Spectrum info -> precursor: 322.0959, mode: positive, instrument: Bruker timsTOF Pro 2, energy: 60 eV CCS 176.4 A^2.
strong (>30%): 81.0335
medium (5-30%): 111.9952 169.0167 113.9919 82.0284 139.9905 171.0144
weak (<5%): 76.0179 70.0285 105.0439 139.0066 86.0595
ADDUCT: [M+H]+
CANDIDATE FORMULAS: C15H16ClN3O3 (+1.9 ppm), C13H13ClFN7 (-5.8 ppm), C10H16FN5O4S (-6.5 ppm), C8H10F3N9O2 (-7.3 ppm); 66 CHNOPSFCl formulas within 10 ppm
FORMULA: C15H16ClN3O3
SMILES: O=C(c1cnc(NCc2ccco2)c(Cl)c1)N1CCOCC1
